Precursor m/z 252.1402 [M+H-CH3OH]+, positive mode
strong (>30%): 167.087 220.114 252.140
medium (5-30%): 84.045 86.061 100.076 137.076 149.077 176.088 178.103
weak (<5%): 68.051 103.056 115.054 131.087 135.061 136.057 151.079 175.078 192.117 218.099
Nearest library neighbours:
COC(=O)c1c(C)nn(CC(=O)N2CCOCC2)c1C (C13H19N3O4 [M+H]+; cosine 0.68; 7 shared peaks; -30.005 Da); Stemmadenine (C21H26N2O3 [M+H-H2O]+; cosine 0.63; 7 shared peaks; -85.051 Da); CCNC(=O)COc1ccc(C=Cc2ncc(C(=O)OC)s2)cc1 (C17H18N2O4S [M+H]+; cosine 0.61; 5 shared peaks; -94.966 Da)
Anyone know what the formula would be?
C15H22FNO3
Which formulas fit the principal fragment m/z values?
220.114 C13H15FNO+; 167.087 C10H12FO+; 137.076 C9H10F+
Characteristic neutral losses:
CH4O (methanol) to 220.114
Any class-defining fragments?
100.076 = methylene-morpholinium
SMILES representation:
COC(CN1CCOC(c2ccc(F)c(C)c2)C1)OC
Instrument:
Bruker timsTOF Pro 2
Collision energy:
20 eV
